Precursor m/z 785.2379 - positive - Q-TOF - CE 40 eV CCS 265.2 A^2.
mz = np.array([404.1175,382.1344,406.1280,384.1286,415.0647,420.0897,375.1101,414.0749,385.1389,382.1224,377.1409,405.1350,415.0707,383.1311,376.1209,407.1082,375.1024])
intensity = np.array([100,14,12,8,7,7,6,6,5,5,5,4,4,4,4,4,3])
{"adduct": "[2M+Na]+", "neutral_mass": "381.1259", "formula": "C19H19N5O2S", "smiles": "Cc1ccccc1-c1nc(C(=O)N2CCN(c3cnn(C)c3)C(=O)C2)cs1"}
